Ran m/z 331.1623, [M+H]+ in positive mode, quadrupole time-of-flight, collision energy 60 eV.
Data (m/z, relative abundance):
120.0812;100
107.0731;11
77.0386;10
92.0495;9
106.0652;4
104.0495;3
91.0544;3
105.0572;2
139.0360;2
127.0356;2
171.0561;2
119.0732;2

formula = C19H20F2N2O
smiles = C(Cc1ccc(C)nc1)NC(=O)C1(c2c(F)cccc2F)CCC1
